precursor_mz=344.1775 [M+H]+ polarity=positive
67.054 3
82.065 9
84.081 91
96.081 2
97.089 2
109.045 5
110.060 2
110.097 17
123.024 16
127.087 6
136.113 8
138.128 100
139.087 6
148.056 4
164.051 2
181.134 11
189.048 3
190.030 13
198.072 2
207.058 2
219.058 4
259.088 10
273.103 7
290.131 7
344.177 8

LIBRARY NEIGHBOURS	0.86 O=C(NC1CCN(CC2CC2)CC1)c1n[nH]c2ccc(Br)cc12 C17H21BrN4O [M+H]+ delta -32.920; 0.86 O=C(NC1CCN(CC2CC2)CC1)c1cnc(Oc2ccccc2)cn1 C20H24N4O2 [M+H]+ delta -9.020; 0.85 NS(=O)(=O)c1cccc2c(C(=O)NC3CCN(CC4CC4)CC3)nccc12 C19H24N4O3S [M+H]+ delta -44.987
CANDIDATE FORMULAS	C19H22FN3O2 (+1.8 ppm), C11H26FN5O4S (+3.7 ppm), C14H23ClFN7 (+4.3 ppm), C16H26FN3O2S (-8.0 ppm); 44 CHNOPSFCl formulas within 10 ppm
FORMULA	C19H22FN3O2
DIAGNOSTIC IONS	109.045 = fluorobenzyl, 84.081 = tetrahydropyridinium (piperidine type)
SMILES	O=C(NC1CCN(CC2CC2)CC1)c1cc(-c2ccc(F)cc2)on1
INSTRUMENT	Bruker timsTOF Pro 2
COLLISION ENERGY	40 eV
CCS	187.5
